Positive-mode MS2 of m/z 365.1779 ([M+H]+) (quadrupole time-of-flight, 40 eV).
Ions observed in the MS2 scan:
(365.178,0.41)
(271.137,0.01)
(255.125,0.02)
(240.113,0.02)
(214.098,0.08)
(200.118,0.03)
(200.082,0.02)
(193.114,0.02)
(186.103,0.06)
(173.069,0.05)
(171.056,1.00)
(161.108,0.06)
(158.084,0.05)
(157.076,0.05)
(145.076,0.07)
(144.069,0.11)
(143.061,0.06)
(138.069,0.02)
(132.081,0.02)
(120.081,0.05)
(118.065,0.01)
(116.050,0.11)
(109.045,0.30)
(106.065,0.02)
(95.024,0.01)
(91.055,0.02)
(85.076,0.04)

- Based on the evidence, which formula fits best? C21H21FN4O
- Identify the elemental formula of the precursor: C21H22FN4O+
- MS2 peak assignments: 171.056 C10H7N2O+; 116.050 C8H6N+; 109.045 C7H6F+
- Substance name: 1-[(2-fluorophenyl)methyl]-4-(1-phenyl-1H-imidazole-5-carbonyl)piperazine
- Canonical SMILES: O=C(c1cncn1-c1ccccc1)N1CCN(Cc2ccccc2F)CC1
